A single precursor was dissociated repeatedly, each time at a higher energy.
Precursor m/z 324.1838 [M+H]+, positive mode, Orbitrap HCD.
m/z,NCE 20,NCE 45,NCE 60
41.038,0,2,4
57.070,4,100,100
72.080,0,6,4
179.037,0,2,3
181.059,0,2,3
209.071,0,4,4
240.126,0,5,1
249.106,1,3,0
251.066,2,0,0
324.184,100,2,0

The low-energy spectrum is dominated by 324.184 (C17H27ClN3O+), the high-energy spectrum by 57.070 (C4H9+).
Q: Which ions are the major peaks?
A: 57.070 C4H9+
Q: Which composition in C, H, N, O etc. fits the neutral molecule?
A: C17H26ClN3O
Q: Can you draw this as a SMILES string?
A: c1(NC(=O)C(C)(C)C)cccc(Cl)c1N1CCN(CC)CC1
Q: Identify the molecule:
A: N-[3-chloro-2-(4-ethylpiperazin-1-yl)phenyl]-2,2-dimethylpropanamide
